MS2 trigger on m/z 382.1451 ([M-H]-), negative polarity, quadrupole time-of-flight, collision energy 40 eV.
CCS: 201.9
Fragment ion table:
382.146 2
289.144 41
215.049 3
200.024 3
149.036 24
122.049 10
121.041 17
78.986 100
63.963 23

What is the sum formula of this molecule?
C17H25N3O5S
Any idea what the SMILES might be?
COc1cc(NC(=O)C(C)NC(=O)C2CCCC2)ccc1NS(C)(=O)=O
